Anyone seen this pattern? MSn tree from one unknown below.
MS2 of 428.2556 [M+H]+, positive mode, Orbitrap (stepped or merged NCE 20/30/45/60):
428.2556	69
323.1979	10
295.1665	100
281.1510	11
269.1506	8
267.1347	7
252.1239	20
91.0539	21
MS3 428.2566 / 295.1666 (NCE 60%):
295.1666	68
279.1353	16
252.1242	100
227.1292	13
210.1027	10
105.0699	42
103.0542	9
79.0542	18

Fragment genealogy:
C25H30N7+, minus C9H11N gives C16H19N6+
1. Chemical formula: C25H29N7
2. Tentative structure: c12nc(N3CCN(Cc4ccccc4)CC3)nc(Nc3ccc(C)c(C)c3)c1cnn2C
